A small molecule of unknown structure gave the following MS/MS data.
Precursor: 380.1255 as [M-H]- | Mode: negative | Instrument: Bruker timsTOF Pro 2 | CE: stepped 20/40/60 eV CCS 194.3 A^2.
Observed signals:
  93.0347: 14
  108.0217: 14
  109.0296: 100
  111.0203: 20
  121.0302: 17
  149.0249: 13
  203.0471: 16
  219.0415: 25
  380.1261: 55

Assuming [M-H]-, subtracting the adduct gives 380.1255 + 1.0073 = 381.1328 Da for the neutral.
For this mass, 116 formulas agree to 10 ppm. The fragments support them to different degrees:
C20H19N3O5 +0.8 ppm, 100%
C13H19N9O3S -1.0 ppm, 100%
C17H20FN3O6 -2.2 ppm, 100%
Result: C20H19N3O5 (+0.8 ppm, RDBE 13). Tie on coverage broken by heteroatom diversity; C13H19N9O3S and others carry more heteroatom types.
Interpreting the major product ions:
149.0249 C8H5O3-, loss of C12H13N3O2
121.0302 C7H5O2-, loss of C13H13N3O3
109.0296 C6H5O2-, loss of C14H13N3O3
108.0217 C4H2N3O-, loss of C16H16O4
93.0347 C6H5O-, loss of C14H13N3O4
Parts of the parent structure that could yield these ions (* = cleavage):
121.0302 *COc1ccccc1O*
109.0296 *Oc1ccccc1O*
Conclusion: N-{4-[4-(propan-2-yloxy)phenyl]-1,2,5-oxadiazol-3-yl}-2,3-dihydro-1,4-benzodioxine-2-carboxamide, C20H19N3O5, CC(C)Oc1ccc(-c2nonc2NC(=O)C2COc3ccccc3O2)cc1.
